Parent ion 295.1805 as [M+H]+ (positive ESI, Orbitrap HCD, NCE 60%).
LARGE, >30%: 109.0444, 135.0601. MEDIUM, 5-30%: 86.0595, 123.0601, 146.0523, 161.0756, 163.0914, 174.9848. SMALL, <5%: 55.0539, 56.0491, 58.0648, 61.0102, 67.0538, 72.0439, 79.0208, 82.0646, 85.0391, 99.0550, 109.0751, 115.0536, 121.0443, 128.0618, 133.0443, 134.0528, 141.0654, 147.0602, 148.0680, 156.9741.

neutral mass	294.1744
formula	C16H23FN2O2
fragments	163.0914 C11H12F+, 146.0523 C10H7F+, 135.0601 C9H8F+, 123.0601 C8H8F+, 109.0444 C7H6F+
smiles	COCC(C)NC(=O)N1CCC(Cc2ccc(F)cc2)C1
